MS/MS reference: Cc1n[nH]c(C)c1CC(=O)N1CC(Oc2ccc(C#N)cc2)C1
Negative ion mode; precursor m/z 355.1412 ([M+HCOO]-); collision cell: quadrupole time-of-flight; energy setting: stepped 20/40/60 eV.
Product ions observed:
strong (>30%): 118.030 309.136
medium (5-30%): 173.073 310.143
weak (<5%): 109.080 152.081 178.101
CCS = 182.6
